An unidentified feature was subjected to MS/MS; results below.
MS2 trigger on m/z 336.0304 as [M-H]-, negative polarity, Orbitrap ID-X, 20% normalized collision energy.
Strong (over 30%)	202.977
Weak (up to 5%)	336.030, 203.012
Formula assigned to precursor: C15H12Cl2N3O2-. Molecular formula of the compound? C15H13Cl2N3O2. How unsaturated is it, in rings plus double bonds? 10. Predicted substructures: amide, urea, benzene ring, aryl chloride. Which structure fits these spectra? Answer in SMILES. Cc1cccc(NC(=O)NNC(=O)c2ccc(Cl)c(Cl)c2)c1.
